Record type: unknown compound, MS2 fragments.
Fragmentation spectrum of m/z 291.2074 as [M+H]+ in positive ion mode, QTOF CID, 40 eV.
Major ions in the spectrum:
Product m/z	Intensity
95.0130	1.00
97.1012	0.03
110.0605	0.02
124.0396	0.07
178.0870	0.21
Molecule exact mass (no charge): 290.1994. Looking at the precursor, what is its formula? C17H27N2O2+. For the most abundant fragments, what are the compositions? 178.0870 C10H12NO2+; 124.0396 C6H6NO2+; 95.0130 C5H3O2+. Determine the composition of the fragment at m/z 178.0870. C10H12NO2+. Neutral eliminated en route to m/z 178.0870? C7H15N. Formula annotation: C17H26N2O2. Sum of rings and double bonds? 6. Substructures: amide; secondary amine; piperidine; furan. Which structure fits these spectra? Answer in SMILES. O=C(c1ccoc1)N1CCC(NC2CCCCCC2)CC1.
